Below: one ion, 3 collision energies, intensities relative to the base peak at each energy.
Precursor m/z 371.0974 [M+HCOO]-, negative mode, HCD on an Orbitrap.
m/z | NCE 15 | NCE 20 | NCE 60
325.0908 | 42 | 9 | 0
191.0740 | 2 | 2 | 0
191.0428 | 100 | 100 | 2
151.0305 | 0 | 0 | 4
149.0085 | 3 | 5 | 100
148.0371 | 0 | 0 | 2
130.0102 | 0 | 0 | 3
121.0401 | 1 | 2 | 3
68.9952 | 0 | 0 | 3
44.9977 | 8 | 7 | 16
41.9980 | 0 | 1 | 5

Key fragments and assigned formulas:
325.0908 C14H12F3N4O2-
Identify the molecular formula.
C14H13F3N4O2
Structure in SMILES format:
CC(C(=O)NCc1ccncc1)n1nc(C(F)(F)F)ccc1=O
